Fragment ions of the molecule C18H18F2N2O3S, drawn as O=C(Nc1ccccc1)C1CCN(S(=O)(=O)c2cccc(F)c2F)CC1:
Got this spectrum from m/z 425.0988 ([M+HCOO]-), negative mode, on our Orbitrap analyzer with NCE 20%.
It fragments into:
peak(44.9977, 0.03) | peak(176.9823, 0.09) = C6H3F2O2S- | peak(191.9932, 0.09) = C6H4F2NO2S- | peak(379.0930, 1.00) = C18H17F2N2O3S-
